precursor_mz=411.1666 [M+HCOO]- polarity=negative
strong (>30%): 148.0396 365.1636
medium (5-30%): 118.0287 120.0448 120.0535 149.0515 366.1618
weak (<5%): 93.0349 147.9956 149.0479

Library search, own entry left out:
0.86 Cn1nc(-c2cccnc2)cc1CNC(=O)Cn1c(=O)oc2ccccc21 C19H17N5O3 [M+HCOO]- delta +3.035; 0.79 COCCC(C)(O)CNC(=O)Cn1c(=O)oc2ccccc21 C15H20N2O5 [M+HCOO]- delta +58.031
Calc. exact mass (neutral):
366.1692
So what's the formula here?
C20H22N4O3
Fragment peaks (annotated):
365.1636 C20H21N4O3-, 148.0396 C8H6NO2-, 120.0448 C7H6NO-
Total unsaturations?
12
Detected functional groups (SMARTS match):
amide; lactam; benzene ring; pyridine; pyrrolidine
Putative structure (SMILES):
O=C(CCN1C(=O)COc2ccccc21)Nc1ccc(N2CCCC2)nc1
Q: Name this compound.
3-(3-oxo-3,4-dihydro-2H-1,4-benzoxazin-4-yl)-N-[6-(pyrrolidin-1-yl)pyridin-3-yl]propanamide
Which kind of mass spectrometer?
Bruker timsTOF Pro 2
CE:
20/40/60 eV combined
Collision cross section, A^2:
201.7
